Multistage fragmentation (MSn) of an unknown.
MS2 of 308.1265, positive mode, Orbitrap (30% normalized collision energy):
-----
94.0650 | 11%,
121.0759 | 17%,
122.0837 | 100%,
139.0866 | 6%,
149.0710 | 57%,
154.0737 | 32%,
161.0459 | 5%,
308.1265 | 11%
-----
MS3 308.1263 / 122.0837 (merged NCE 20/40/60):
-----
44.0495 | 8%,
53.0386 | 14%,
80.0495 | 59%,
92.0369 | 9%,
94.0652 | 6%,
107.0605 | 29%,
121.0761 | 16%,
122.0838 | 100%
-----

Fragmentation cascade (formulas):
C15H14N7O+, minus C8H4N5O gives C7H10N2+
- Adduct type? [M+H]+
- MolecularFormula: C15H13N7O
- Proposed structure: CN(C)c1cc(-c2nc(-c3cnc4cnccn34)no2)ccn1
- Identified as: 4-(3-{imidazo[1,2-a]pyrazin-3-yl}-1,2,4-oxadiazol-5-yl)-N,N-dimethylpyridin-2-amine
